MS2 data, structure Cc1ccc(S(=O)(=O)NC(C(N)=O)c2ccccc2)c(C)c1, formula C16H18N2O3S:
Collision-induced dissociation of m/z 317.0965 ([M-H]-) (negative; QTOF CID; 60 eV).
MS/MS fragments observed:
63.962[332] O2S-
77.039[26] C6H5-
105.071[999] C8H9-
121.067[132] C8H9O-
169.033[219] C8H9O2S-
